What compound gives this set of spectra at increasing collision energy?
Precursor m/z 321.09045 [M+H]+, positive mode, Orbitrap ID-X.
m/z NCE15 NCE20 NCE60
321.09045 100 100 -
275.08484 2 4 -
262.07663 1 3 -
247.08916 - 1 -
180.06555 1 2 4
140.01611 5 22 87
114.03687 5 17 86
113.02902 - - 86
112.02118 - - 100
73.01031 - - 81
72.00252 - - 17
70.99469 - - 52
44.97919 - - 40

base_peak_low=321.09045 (C15H17N2O4S+); base_peak_high=112.02118 (C5H6NS+)
Q: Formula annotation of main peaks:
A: 140.01611 C6H6NOS+, 114.03687 C5H8NS+, 113.02902 C5H7NS+, 112.02118 C5H6NS+
Q: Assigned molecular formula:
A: C15H16N2O4S
Q: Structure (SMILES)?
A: Cc1nc(C)c(C(=O)Nc2ccc(OCC(=O)O)cc2C)s1
